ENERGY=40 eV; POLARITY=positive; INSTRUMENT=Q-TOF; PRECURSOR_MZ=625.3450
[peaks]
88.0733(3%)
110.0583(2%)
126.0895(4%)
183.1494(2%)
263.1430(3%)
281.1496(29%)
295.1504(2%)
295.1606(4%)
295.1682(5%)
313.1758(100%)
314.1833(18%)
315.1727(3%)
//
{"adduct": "[2M+H]+", "formula": "C15H24N2O5", "fragments": "313.1758 C15H25N2O5+; 281.1496 C14H21N2O4+; 126.0895 C7H12NO+", "groups": "carboxylic acid; amide; lactam; methoxy", "smiles": "COCCN1CC(C(=O)NC2CCC(C(=O)O)CC2)CC1=O"}
